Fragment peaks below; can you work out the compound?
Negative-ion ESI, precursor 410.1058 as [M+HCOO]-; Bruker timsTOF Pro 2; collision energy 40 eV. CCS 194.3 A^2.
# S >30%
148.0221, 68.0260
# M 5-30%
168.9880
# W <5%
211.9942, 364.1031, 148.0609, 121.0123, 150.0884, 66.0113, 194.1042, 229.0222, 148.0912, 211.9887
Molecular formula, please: C16H20ClN5OS
Report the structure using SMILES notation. O=C(NC1CCCc2sc(Cl)cc21)N1CCCC(n2cncn2)C1
